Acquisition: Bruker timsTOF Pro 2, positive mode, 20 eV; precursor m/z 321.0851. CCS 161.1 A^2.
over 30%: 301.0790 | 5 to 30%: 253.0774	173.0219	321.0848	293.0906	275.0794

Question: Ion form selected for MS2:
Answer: [M+H]+
Question: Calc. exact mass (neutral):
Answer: 320.0773
Question: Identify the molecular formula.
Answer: C16H11F3N2O2
Question: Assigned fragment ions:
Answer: 301.0790 C16H11F2N2O2+; 293.0906 C15H12F3N2O+; 275.0794 C15H10F3N2+; 253.0774 C15H10FN2O+; 173.0219 C8H4F3O+
Question: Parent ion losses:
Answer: FH (hydrogen fluoride) to 301.0790; CO (carbon monoxide) to 293.0906
Question: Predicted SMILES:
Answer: O=C1CN(C(=O)c2ccccc2C(F)(F)F)c2ccccc2N1
